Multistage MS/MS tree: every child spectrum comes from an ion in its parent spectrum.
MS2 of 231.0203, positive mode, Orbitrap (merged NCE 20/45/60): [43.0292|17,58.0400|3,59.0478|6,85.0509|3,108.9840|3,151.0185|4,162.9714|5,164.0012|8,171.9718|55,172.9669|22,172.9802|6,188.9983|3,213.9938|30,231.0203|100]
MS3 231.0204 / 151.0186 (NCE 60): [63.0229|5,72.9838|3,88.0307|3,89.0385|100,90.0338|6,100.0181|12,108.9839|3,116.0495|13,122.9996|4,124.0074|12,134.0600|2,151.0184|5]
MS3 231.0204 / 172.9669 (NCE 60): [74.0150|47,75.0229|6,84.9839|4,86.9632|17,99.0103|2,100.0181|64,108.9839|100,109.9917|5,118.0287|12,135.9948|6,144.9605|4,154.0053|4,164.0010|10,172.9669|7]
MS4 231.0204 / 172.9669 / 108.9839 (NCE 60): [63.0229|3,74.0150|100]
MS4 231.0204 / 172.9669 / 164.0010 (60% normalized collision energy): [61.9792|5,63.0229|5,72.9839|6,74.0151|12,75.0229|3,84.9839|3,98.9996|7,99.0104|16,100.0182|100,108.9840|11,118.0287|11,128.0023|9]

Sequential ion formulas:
C8H9Cl2N4+, minus C2H6N2 gives C6H3Cl2N2+, minus ClHN2 gives C6H2Cl+
{"adduct": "[M+H]+", "formula": "C8H8Cl2N4", "smiles": "NC(N)=NN=Cc1cccc(Cl)c1Cl"}
